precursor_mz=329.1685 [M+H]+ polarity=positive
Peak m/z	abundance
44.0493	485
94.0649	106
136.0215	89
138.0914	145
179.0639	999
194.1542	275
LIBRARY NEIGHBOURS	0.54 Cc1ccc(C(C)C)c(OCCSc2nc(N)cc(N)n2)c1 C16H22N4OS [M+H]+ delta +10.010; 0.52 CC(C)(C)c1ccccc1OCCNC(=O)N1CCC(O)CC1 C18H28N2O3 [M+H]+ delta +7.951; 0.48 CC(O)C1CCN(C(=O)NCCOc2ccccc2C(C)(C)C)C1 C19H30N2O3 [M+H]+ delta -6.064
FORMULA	C19H24N2OS
FRAGMENTS	194.1542 C12H20NO+, 179.0639 C9H11N2S+, 138.0914 C8H12NO+, 94.0649 C6H8N+, 44.0493 C2H6N+
GROUPS	aniline nitrogen, benzene ring
SMILES	CC(C)(C)c1ccc(OCCNC(=S)Nc2ccccc2)cc1
INSTRUMENT	Orbitrap ID-X
COLLISION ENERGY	30% (normalized)
